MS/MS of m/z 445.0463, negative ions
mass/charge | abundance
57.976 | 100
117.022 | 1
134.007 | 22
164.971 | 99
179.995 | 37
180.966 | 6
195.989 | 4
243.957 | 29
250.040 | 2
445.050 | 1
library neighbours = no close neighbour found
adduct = [M-H]-
formula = C19H18N4O3S3
fragments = 243.957 C8H6NO2S3-, 180.966 C7H3NOS2-, 179.995 C8H6NS2-, 164.971 C7H3NS2-, 134.007 C7H4NS-
name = N-(1,5-dimethyl-3-oxo-2-phenyl-2,3-dihydro-1H-pyrazol-4-yl)-2-(methylthio)-1,3-benzothiazole-6-sulfonamide
smiles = CSc1nc2ccc(S(=O)(=O)Nc3c(C)n(C)n(-c4ccccc4)c3=O)cc2s1
instrument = Orbitrap ID-X, MSn scans merged into one pseudo-MS2
collision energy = NCE 20/30/40/60 merged
